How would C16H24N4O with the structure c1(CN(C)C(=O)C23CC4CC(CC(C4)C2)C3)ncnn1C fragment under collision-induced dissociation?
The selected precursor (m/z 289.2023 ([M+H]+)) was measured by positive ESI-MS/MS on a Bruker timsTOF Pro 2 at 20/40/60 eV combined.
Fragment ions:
- strong (> 30 %): 135.1174 [C10H15+]
- medium (5–30 %): 79.0543 [C6H7+] / 93.0700 [C7H9+] / 107.0859 [C8H11+] / 289.2027 [C16H25N4O+]
- weak (≤ 5 %): 77.0385
